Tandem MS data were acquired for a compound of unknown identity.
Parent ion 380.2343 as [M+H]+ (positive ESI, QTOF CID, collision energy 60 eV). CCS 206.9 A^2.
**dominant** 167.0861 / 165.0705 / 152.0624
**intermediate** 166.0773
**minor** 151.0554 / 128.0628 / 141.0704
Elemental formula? C23H29N3O2. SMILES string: C1CCC(NC(=O)NCCC(=O)NC(c2ccccc2)c2ccccc2)CC1.
